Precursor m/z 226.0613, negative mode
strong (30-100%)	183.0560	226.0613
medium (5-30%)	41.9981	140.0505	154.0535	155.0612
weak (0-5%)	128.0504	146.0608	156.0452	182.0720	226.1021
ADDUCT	[M-H]-
FORMULA	C12H9N3O2
SMILES	O=c1[nH]c(O)c(C=C2C=Nc3ccccc32)[nH]1
INSTRUMENT	Orbitrap ID-X, MSn scans merged into one pseudo-MS2
COLLISION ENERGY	NCE 20/40/45/60 merged
